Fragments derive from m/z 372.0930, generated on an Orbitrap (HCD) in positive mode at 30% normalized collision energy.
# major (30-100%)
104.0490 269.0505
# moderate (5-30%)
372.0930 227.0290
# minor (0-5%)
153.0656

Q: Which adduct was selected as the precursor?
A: [M+H]+
Q: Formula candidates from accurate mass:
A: C17H11F6N3 (0.0 ppm), C9H15F6N5O2S (+1.8 ppm), C17H17N5OS2 (-4.7 ppm); 65 CHNOPSFCl formulas within 5 ppm
Q: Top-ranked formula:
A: C17H11F6N3
Q: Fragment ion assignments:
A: 269.0505 C10H7F6N2+; 104.0490 C7H6N+
Q: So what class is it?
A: Organoheterocyclic compounds > Triazines > 1,3,5-triazines
Q: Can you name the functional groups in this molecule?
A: benzene ring, trifluoromethyl
Q: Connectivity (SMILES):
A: FC(F)(F)C1(C(F)(F)F)N=C(c2ccccc2)NC(c2ccccc2)=N1
